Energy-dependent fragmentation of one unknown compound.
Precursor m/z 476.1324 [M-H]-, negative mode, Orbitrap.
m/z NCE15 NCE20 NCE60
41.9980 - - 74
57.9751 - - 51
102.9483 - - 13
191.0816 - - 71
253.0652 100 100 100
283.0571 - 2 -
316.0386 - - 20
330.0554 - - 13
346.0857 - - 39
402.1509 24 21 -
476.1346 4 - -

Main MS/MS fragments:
253.0652 C11H13N2O3S-; 57.9751 CNS-; 41.9980 CNO-
Deduce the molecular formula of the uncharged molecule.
C22H27N3O5S2
Identify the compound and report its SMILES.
CCCCN1C(SCC(=O)NCc2cccc(OC)c2OC)=NS(=O)(=O)c2ccccc21
